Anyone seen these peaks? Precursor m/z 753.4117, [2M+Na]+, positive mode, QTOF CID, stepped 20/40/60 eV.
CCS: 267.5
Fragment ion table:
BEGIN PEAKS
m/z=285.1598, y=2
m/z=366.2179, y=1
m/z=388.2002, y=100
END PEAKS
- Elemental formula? C22H27N3O2
- 2D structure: COc1ccc2[nH]cc(CC(=O)N3CCCCCC3c3cccn3C)c2c1
